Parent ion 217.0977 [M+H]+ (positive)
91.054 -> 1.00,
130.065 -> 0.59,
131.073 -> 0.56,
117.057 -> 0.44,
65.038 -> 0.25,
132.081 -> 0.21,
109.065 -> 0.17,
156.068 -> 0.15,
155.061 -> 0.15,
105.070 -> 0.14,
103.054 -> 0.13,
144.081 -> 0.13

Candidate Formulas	C7H15F3N2S (-1.8 ppm), C12H12N2O2 (+2.5 ppm), C9H13FN2O3 (-2.8 ppm)
Formula	C12H12N2O2
Fragments	156.068 C10H8N2+, 155.061 C10H7N2+, 91.054 C7H7+
Groups	carboxylic acid, benzene ring, pyrazole
Smiles	Cc1ccc(-n2ncc(C(=O)O)c2C)cc1
Instrument	Orbitrap ID-X
Collision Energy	NCE 60
